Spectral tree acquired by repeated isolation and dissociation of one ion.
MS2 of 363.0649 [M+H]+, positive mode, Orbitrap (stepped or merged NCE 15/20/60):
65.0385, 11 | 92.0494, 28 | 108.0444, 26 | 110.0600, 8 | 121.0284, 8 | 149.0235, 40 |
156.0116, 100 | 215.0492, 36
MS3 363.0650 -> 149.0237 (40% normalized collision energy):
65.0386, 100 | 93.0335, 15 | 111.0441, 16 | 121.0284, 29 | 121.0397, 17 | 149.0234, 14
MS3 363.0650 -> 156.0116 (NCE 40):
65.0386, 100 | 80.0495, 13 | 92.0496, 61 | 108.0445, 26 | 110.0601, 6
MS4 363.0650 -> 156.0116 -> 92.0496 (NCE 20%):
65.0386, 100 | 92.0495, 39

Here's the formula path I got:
C16H15N2O6S+ -(C8H10N2O3S)-> C8H5O3+
C16H15N2O6S+ -(C10H9NO4)-> C6H6NO2S+ -(O2S)-> C6H6N+
Proposed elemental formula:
C16H14N2O6S
Connectivity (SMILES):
c1(NC(=O)c2ccccc2C(=O)O)ccc(S(=O)(=O)NC(C)=O)cc1
Q: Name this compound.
Phthalylsulfacetamide
